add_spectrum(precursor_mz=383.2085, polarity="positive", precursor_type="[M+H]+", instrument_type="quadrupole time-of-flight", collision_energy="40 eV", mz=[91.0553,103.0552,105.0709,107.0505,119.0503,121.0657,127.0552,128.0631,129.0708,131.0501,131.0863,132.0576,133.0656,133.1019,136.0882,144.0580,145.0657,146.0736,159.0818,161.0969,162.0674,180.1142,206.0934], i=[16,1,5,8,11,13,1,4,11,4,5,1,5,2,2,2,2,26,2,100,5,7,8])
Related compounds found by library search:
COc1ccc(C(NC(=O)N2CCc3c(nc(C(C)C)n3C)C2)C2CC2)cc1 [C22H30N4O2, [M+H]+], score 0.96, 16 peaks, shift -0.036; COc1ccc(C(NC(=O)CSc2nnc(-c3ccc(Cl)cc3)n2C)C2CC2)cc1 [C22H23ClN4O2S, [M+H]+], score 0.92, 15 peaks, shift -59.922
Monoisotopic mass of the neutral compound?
382.2005
Chemical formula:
C21H26N4O3
Note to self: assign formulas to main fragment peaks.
161.0969 C11H13O+, 146.0736 C8H8N3+, 121.0657 C8H9O+, 119.0503 C8H7O+, 91.0553 C7H7+
Can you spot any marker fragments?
91.0553 = benzyl/tropylium
Write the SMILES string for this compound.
COc1ccc(C(NC(=O)Nc2cccnc2N2CCOCC2)C2CC2)cc1
